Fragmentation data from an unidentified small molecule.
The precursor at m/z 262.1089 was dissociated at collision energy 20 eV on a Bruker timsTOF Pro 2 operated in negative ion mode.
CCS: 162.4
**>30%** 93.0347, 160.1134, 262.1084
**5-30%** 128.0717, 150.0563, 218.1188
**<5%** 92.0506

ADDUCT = [M-H]-
FORMULA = C14H17NO4
SMILES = C1CCC(C(=O)O)CN1C(=O)COc1ccccc1
